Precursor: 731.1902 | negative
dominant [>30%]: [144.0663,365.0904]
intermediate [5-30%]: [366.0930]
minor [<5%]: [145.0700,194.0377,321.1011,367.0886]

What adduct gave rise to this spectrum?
[2M-H]-
Formula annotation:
C17H19ClN2O5
Annotate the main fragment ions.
365.0904 C17H18ClN2O5-, 321.1011 C16H18ClN2O3-, 144.0663 C6H10NO3-
In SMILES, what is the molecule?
O=C(O)CC1CN(C(=O)C2CCN(c3ccc(Cl)cc3)C2=O)CCO1
Instrument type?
Bruker timsTOF Pro 2
Energy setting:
20/40/60 eV combined
Collision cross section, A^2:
251.6
